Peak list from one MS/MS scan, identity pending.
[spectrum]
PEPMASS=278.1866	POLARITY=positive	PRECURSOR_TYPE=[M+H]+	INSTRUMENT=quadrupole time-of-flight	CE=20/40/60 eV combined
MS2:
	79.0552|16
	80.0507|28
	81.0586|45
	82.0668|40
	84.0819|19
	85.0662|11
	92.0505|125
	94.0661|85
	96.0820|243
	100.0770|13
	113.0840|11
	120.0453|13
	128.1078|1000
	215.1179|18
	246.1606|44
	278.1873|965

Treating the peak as [M+H]+ leaves a neutral of 278.1866 - 1.0073 = 277.1793 Da.
My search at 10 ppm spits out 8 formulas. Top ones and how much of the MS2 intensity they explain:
C15H23N3O2 +1.1 ppm, 99%
C8H23N9S -1.4 ppm, 88%
C12H24FN3O3 -3.1 ppm, 98%
C8H20FN9O +6.6 ppm, 98%
Formula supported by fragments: C15H23N3O2, +1.1 ppm, RDBE 6.
Annotated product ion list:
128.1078 C7H14NO+, loss of C8H10N2O
96.0820 C6H10N+, loss of C9H14N2O2
94.0661 C6H8N+, loss of C9H16N2O2
92.0505 C6H6N+, loss of C9H18N2O2
81.0586 C5H7N+, loss of C10H17N2O2
This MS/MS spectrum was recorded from COC1CC(CN(C)C(=O)c2ncccc2C)N(C)C1, which has the formula C15H23N3O2.
